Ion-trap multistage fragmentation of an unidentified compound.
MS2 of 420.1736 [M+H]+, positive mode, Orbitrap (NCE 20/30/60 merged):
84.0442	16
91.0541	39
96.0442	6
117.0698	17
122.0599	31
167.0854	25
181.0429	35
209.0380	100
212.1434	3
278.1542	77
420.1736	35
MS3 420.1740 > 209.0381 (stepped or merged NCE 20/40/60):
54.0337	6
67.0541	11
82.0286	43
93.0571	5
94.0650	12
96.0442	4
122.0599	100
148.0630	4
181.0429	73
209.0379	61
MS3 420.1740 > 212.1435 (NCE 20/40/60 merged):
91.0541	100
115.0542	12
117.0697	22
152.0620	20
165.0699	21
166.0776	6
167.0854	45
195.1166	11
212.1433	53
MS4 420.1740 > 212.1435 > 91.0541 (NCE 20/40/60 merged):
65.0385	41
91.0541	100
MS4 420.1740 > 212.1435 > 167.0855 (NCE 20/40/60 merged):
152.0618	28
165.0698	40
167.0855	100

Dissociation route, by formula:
C24H26N3O2S+ -(C15H17N)-> C9H9N2O2S+
C24H26N3O2S+ -(C9H8N2O2S)-> C15H18N+ -(C8H11N)-> C7H7+
C24H26N3O2S+ -(C9H8N2O2S)-> C15H18N+ -(C2H7N)-> C13H11+
What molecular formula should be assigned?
C24H25N3O2S
Which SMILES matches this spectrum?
Cc1cnc2n(c1=O)C(CC(=O)NCCC(c1ccccc1)c1ccccc1)CS2
